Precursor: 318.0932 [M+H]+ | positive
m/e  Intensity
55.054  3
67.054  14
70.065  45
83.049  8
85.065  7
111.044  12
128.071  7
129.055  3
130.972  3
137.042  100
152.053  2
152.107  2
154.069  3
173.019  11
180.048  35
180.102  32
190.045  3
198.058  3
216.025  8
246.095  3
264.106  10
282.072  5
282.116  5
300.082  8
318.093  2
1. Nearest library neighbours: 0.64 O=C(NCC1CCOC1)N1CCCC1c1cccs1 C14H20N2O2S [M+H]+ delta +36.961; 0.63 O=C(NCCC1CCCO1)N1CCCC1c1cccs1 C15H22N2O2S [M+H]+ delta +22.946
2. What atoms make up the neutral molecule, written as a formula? C14H20ClNO3S
3. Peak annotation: 180.102 C10H14NO2+, 180.048 C9H10NOS+, 137.042 C8H9S+, 70.065 C4H8N+, 67.054 C5H7+
4. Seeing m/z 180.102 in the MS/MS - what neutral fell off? C4H7ClOS
5. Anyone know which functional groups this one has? amide, alcohol, thiophene, aryl chloride
6. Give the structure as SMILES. O=C(NCCCCc1ccc(Cl)s1)C(O)C1(O)CCC1
7. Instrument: Orbitrap ID-X
8. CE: NCE 20
